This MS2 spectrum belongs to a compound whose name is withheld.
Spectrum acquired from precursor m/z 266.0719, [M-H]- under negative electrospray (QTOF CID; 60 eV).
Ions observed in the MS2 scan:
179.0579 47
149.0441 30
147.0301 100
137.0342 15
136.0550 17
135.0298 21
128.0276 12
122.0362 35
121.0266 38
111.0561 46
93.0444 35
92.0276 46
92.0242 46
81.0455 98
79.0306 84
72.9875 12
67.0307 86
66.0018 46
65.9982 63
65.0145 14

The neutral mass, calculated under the [M-H]- assumption, is 266.0719 + 1.0073 = 267.0792 Da.
Neutral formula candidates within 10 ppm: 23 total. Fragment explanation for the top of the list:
C10H13N5O2S +0.7 ppm, 100%
C8H15FN3O4P +2.8 ppm, 93%
C8H18N3O3PS -5.5 ppm, 86%
C10H10FN5O3 +9.0 ppm, 90%
C8H12F3N5S +9.8 ppm, 93%
In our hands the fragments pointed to C10H13N5O2S: +0.7 ppm, RDBE 7.
Product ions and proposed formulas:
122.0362 C5H4N3O-, loss of C5H8N2OS
111.0561 C5H7N2O-, loss of C5H5N3OS
93.0444 C5H5N2-, loss of C5H7N3O2S
92.0242 C4H2N3-, loss of C6H10N2O2S
81.0455 C4H5N2-, loss of C6H7N3O2S
79.0306 C4H3N2-, loss of C6H9N3O2S
67.0307 C3H3N2-, loss of C7H9N3O2S
Interpreted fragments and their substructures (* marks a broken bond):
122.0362 *Cn1cc(C(=O)N*)cn1
111.0561 *c1cnn(CCO)c1
93.0444 *CCn1cc(*)cn1
81.0455 *Cn1cc(*)cn1
Confirmed: C(=O)(Nc1nnc(CC)s1)c1cnn(CCO)c1 (C10H13N5O2S).
